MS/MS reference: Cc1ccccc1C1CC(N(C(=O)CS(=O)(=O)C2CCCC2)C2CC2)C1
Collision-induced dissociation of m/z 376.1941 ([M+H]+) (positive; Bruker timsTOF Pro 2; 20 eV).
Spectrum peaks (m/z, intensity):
strong (>30%): 145.102
medium (5-30%): 232.101 376.196
weak (<5%): 100.077 105.071 117.071 130.079 164.039 202.160
CCS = 196.4
